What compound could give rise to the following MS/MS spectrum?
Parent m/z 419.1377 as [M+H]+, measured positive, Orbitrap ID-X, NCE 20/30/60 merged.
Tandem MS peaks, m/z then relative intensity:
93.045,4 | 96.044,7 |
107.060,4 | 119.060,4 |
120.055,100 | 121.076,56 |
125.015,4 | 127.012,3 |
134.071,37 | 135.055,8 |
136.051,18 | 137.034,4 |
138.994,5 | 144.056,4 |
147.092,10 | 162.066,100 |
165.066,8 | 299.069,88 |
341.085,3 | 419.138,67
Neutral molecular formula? C22H19ClN6O
2D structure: Clc1ccc(-c2nnc(-c3cccnc3N3CCN(c4ccccn4)CC3)o2)cc1
Name: 1-{3-[5-(4-CHLOROPHENYL)-1,3,4-OXADIAZOL-2-YL]PYRIDIN-2-YL}-4-(PYRIDIN-2-YL)PIPERAZINE
